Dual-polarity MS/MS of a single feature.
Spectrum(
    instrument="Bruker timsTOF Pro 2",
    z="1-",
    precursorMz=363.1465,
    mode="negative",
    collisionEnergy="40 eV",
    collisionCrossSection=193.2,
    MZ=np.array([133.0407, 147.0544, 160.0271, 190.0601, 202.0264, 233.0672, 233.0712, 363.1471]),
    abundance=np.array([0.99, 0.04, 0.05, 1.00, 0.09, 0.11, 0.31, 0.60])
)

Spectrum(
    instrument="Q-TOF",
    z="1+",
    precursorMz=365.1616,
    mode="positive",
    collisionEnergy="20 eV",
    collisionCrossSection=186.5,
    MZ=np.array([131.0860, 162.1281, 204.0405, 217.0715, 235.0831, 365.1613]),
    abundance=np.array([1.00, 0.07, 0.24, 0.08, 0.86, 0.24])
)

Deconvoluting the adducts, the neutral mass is 364.1538 from 363.1465 as [M-H]-, 364.1543 from 365.1616 as [M+H]+.
Formula: C20H20N4O3
Fragments: from the [M-H]- precursor, 233.0672 C10H9N4O3-, 202.0264 C9H4N3O3-, 160.0271 C8H4N2O2-
Smiles: Cc1cc(C(=O)N(C)C2CCc3ccccc3C2)nc2nc(O)[nH]c(=O)c12
